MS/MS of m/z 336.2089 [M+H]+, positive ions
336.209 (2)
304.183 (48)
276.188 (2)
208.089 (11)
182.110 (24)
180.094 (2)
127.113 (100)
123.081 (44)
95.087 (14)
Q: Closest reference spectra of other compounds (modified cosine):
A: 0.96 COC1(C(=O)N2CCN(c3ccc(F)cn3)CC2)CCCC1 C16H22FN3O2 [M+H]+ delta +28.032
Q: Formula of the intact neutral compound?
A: C18H26FN3O2
Q: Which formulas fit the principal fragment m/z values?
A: 304.183 C17H23FN3O+; 208.089 C10H11FN3O+; 182.110 C9H13FN3+; 127.113 C8H15O+; 95.087 C7H11+
Q: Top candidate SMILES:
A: COC1(C(=O)N2CCN(c3cccc(F)n3)CC2)CCCCCC1
Q: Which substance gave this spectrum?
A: 1-(6-fluoropyridin-2-yl)-4-(1-methoxycycloheptanecarbonyl)piperazine
Q: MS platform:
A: Bruker timsTOF Pro 2
Q: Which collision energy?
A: 20 eV
Q: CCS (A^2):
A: 179.6
